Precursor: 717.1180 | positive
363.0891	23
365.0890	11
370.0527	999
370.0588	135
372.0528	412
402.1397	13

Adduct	[2M+Na]+
Formula	C14H13ClF3N3O2
Precursor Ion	C28H26Cl2F6N6NaO4+
Instrument	Bruker timsTOF Pro 2
Collision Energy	40 eV
Ccs	239.0
